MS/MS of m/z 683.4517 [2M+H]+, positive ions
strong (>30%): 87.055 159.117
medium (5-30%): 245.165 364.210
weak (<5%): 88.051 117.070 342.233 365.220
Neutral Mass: 341.2216
Formula: C19H27N5O
Groups: urea; benzene ring
Smiles: O=C(NCCn1cnnc1CC)NC(C)c1ccc2c(c1)CCCC2
Name: 3-[2-(3-ethyl-4H-1,2,4-triazol-4-yl)ethyl]-1-[1-(5,6,7,8-tetrahydronaphthalen-2-yl)ethyl]urea
Instrument: Bruker timsTOF Pro 2
Collision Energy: 60 eV
Ccs: 261.9
